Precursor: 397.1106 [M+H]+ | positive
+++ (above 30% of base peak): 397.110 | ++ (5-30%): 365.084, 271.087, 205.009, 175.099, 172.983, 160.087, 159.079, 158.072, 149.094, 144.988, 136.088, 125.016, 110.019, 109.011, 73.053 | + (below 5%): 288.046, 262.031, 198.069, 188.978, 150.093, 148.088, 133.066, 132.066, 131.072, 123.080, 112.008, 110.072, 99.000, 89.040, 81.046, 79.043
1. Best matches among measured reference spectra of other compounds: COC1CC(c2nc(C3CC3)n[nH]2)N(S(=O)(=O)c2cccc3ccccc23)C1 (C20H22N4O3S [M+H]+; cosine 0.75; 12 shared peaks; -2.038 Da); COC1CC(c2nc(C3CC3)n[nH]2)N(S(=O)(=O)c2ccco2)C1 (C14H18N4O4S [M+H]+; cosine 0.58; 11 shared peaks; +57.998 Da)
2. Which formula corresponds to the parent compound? C17H21ClN4O3S
3. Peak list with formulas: 160.087 C9H10N3+, 158.072 C9H8N3+, 125.016 C7H6Cl+
4. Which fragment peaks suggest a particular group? 125.016 = chlorobenzyl
5. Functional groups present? methoxy, sulfonamide, benzene ring, pyrrolidine, aryl chloride
6. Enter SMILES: c1(C2CC2)n[nH]c(C2CC(OC)CN2S(=O)(=O)c2c(C)cccc2Cl)n1
7. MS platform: Bruker timsTOF Pro 2
8. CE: stepped 20/40/60 eV
9. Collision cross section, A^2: 183.8
